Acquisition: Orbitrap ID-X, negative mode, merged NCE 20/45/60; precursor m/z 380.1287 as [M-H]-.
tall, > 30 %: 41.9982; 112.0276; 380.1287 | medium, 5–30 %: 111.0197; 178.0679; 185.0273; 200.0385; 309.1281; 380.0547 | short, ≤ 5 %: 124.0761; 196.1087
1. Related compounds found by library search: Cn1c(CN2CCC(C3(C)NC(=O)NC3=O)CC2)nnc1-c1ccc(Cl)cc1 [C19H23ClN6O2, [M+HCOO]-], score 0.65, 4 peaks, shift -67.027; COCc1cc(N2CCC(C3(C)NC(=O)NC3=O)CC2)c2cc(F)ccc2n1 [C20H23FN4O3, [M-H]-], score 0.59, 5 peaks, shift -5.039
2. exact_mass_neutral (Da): 381.1358
3. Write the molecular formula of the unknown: C17H23N3O5S
4. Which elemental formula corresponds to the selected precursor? C17H22N3O5S-
5. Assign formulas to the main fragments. 200.0385 C8H10NO3S-; 185.0273 C8H9O3S-; 112.0276 C4H4N2O2-; 111.0197 C4H3N2O2-; 41.9982 CNO-
6. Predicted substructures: imide, methoxy, sulfonamide, urea, benzene ring, piperidine
7. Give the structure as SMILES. C1(=O)NC(=O)NC1(C)C1CCN(S(=O)(=O)c2ccccc2COC)CC1
